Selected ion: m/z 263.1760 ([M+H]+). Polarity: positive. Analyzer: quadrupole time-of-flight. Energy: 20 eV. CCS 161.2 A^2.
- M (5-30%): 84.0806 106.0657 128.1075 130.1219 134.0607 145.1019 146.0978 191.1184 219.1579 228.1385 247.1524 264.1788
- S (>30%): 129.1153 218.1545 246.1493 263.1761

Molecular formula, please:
C15H22N2O2
Proposed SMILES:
c1cccc(C(C(N)=O)N2CC(C)OC(C)(C)C2)c1
Best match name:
2-phenyl-2-(2,2,6-trimethylmorpholin-4-yl)acetamide
